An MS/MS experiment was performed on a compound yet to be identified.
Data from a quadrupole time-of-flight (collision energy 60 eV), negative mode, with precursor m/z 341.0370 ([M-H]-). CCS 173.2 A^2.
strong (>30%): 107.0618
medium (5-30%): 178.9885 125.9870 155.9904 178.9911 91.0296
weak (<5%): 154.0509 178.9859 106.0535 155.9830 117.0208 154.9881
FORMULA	C14H15ClN2O4S
GROUPS	methoxy, aniline nitrogen, sulfonamide, benzene ring, pyridine, aryl chloride
SMILES	COc1cc(S(=O)(=O)Nc2cccc(C)n2)c(OC)cc1Cl
